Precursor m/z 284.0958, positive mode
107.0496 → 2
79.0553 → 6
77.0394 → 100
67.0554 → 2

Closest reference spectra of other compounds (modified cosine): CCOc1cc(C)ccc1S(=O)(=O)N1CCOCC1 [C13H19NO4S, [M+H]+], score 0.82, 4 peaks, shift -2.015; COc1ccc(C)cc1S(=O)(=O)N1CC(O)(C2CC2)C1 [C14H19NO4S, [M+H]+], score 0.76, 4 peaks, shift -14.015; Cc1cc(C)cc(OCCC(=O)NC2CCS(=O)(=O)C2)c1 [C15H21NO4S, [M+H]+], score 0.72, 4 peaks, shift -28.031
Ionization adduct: [M+H]+
Formula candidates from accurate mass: C12H15FN3O2P (-0.2 ppm), C13H17NO4S (+2.5 ppm), C11H19F2NOS2 (+3.2 ppm), C17H9N5 (+9.6 ppm); 25 CHNOPSFCl formulas within 10 ppm
Write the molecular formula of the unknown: C13H17NO4S
Assign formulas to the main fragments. 79.0553 C6H7+; 77.0394 C6H5+
Any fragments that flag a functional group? 77.0394 = phenyl
Substance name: N-(1,1-dioxo-1lambda6-thian-4-yl)-2-phenoxyacetamide
Write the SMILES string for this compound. O=C(COc1ccccc1)NC1CCS(=O)(=O)CC1
Instrument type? Bruker timsTOF Pro 2
Energy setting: 60 eV
Collision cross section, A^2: 169.1
